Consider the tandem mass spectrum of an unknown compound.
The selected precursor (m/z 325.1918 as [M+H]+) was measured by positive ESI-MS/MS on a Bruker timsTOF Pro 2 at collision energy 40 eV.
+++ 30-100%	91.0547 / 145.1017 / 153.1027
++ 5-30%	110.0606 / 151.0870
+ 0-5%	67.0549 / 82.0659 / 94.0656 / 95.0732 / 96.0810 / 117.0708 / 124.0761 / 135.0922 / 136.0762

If [M+H]+ is correct, the neutral compound is 325.1918 - 1.0073 = 324.1845 Da.
Against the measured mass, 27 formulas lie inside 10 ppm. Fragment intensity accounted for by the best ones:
C17H25FN2O3 -1.2 ppm, 97%
C20H24N2O2 +2.3 ppm, 97%
C13H21FN8O +7.1 ppm, 97%
Parsimony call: C20H24N2O2 (+2.3 ppm, RDBE 10) beats C17H25FN2O3, which covers the fragments equally but needs more heteroatom kinds.
Given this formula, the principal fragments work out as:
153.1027 C8H13N2O+, loss of C12H12O
151.0870 C8H11N2O+, loss of C12H14O
145.1017 C11H13+, loss of C9H12N2O2
110.0606 C6H8NO+, loss of C14H17NO
91.0547 C7H7+, loss of C13H18N2O2; benzyl/tropylium
Bond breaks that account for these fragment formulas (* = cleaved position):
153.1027 *N1CCC(c2ncco2)CC1
151.0870 *N1CCC(c2ncco2)CC1
145.1017 *C1CCCC1c1ccccc1
91.0547 *C(*)c1ccccc1
With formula C20H24N2O2, the structure that explains the spectrum is O=C(C1CCCC1c1ccccc1)N1CCC(c2ncco2)CC1.
